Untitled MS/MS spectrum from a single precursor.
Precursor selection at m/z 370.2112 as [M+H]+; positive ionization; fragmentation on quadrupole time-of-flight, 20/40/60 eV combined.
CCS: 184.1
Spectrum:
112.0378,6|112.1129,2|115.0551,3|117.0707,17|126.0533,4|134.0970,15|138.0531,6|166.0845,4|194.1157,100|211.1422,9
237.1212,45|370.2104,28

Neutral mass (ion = [M+H]+): 370.2112 - 1.0073 = 369.2039 Da.
Of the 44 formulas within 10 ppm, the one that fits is C19H26F3N3O (+3.1 ppm, RDBE 7).
Key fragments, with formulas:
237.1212 C10H16F3N2O+, loss of C9H11N
211.1422 C9H18F3N2+, loss of C10H9NO
194.1157 C9H15F3N+, loss of C10H12N2O
166.0845 C7H11F3N+, loss of C12H16N2O
138.0531 C5H7F3N+, loss of C14H20N2O
126.0533 C4H7F3N+, loss of C15H20N2O
112.0378 C3H5F3N+, loss of C16H22N2O
Cleavage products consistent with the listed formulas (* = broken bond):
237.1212 *C(=O)NCCC1CCN(CC(F)(F)F)CC1
211.1422 *NCCC1CCN(CC(F)(F)F)CC1
194.1157 *CCC1CCN(CC(F)(F)F)CC1
166.0845 *C1CCN(CC(F)(F)F)CC1
Structure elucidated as O=C(NCCC1CCN(CC(F)(F)F)CC1)NC1Cc2ccccc2C1; its formula is C19H26F3N3O.
